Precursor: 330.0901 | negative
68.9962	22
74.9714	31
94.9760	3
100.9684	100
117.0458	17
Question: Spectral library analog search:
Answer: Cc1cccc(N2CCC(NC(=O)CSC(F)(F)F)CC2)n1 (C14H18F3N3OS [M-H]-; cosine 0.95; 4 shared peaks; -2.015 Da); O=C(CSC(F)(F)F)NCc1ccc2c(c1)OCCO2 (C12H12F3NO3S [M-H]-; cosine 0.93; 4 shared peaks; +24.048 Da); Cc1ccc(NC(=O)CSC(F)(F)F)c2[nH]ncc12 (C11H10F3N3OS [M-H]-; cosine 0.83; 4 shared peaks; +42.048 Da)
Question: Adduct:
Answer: [M-H]-
Question: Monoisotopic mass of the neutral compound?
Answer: 331.0966
Question: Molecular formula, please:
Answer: C14H16F3N3OS
Question: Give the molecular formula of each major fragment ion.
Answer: 100.9684 CF3S-, 74.9714 C2FS-, 68.9962 CF3-
Question: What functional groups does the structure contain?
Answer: amide; thioether; benzene ring; imidazole; trifluoromethyl
Question: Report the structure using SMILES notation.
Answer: C(NC(=O)CSC(F)(F)F)c1nc2ccccc2n1C(C)C
Question: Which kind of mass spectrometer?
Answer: Bruker timsTOF Pro 2
Question: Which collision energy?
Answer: 60 eV
Question: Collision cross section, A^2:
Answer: 172.7
